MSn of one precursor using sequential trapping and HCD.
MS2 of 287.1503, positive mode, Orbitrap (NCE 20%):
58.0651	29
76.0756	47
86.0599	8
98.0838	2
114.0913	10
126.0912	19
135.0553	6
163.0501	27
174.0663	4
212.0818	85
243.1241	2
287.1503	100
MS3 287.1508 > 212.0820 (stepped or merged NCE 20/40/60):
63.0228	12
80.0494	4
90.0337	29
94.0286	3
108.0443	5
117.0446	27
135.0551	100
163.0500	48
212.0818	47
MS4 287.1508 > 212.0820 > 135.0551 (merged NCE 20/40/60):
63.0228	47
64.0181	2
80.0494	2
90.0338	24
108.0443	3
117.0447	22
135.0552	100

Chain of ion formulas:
C15H19N4O2+ -(C3H9NO)-> C12H10N3O+ -(C5H3N)-> C7H7N2O+
adduct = [M+H]+
formula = C15H18N4O2
smiles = Cc1nc(C(=O)N2CC3OCCN(C)C3C2)ccc1C#N
